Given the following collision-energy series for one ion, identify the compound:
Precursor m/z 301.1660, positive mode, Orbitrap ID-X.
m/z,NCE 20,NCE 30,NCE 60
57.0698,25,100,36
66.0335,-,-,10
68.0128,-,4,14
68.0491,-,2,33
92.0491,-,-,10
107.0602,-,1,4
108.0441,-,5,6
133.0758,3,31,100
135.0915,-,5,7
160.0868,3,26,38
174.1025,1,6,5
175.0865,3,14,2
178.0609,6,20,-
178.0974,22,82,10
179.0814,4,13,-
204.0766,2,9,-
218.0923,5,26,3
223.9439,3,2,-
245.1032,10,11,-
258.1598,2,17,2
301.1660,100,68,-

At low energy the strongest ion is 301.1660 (C16H21N4O2+), but at high energy 133.0758 (C8H9N2+) outgrows it.
ADDUCT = [M+H]+
FRAGMENTS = 245.1032 C12H13N4O2+; 178.0974 C9H12N3O+; 160.0868 C9H10N3+; 133.0758 C8H9N2+; 68.0128 C3H2NO+; 57.0698 C4H9+
FORMULA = C16H20N4O2
SMILES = Cc1cc(C(=O)Nc2cc(C(C)(C)C)no2)nc(C2CC2)n1
